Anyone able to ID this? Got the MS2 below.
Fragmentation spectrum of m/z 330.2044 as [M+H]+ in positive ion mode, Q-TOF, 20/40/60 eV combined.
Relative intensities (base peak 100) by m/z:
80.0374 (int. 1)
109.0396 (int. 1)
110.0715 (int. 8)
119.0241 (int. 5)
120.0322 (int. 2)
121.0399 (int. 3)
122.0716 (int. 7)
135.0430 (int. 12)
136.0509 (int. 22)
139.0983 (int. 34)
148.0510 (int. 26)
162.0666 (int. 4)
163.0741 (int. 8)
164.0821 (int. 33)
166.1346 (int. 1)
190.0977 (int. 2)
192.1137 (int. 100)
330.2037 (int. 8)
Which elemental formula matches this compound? C16H23N7O
Suggested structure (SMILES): CCN(CC)c1ccc(NC(=O)NCc2nncn2C2CC2)cn1
